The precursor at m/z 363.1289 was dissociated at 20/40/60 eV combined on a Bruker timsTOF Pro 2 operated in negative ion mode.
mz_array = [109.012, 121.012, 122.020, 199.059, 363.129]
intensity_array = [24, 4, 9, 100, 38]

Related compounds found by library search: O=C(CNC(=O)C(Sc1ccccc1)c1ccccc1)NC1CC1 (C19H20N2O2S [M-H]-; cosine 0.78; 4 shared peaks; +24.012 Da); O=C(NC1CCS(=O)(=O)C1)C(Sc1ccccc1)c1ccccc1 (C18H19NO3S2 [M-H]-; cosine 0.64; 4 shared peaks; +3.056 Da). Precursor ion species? [M-H]-. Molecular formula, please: C20H20N4OS. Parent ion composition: C20H19N4OS-. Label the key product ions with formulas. 199.059 C13H11S-, 122.020 C7H6S-, 121.012 C7H5S-, 109.012 C6H5S-. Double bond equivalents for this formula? 13. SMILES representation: O=C(NCc1nnc2n1CCC2)C(Sc1ccccc1)c1ccccc1.
